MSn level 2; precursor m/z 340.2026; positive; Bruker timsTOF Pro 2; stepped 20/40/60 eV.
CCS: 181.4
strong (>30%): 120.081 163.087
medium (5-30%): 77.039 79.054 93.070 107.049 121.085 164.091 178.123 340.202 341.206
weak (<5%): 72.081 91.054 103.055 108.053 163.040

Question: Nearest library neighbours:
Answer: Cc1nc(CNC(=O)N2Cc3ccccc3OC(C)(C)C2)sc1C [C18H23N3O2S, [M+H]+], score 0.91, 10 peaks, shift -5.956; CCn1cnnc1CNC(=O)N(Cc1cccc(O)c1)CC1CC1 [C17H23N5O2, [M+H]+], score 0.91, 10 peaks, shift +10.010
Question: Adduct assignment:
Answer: [M+H]+
Question: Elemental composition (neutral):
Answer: C20H25N3O2
Question: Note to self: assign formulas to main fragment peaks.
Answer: 178.123 C11H16NO+, 163.087 C9H11N2O+, 120.081 C8H10N+, 107.049 C7H7O+, 77.039 C6H5+
Question: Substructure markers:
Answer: 91.054 = benzyl/tropylium, 77.039 = phenyl
Question: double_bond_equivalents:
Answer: 10
Question: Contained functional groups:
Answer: urea; benzene ring; pyridine
Question: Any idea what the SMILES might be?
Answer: Cc1ccc(CNC(=O)N2Cc3ccccc3OC(C)(C)C2)nc1C
